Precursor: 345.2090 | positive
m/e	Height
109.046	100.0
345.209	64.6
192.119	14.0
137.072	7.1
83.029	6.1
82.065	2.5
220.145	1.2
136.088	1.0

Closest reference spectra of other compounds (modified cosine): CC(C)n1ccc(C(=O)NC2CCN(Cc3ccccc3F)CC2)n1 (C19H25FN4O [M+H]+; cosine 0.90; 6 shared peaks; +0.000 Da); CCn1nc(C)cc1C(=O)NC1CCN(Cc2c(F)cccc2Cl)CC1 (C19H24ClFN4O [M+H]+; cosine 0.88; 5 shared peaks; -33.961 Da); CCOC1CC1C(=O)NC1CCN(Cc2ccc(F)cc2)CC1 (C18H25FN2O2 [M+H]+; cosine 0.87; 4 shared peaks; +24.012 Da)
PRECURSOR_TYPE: [M+H]+
If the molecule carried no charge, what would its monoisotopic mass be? 344.2012
Which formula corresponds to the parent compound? C19H25FN4O
Notes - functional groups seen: amide, tertiary amine, benzene ring, piperidine, pyrazole, aryl fluoride
Structure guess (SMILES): CC(C)c1cc(C(=O)NC2CCN(Cc3ccc(F)cc3)CC2)n[nH]1
Instrument: Bruker timsTOF Pro 2
Energy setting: 20/40/60 eV combined
Collision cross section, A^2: 187.6
